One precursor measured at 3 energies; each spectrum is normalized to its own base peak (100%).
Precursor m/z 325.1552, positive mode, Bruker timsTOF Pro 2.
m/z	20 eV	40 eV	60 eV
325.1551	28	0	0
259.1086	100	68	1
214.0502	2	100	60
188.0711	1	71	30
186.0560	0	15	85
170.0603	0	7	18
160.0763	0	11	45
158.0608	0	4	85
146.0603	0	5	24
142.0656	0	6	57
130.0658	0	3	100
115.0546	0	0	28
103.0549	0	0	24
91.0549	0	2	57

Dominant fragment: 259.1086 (C14H15N2O3+) at low energy, 130.0658 (C9H8N+) at high energy.
1. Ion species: [M+H-H2O]+
2. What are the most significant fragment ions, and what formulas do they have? 259.1086 C14H15N2O3+, 214.0502 C12H8NO3+, 188.0711 C11H10NO2+, 186.0560 C11H8NO2+, 160.0763 C10H10NO+, 158.0608 C10H8NO+, 146.0603 C9H8NO+, 142.0656 C10H8N+
3. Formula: C19H22N2O4
4. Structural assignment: C1(C(=O)O)C2C=CC(C2)C1C(=O)Nc1cc(C(=O)NCC)ccc1C
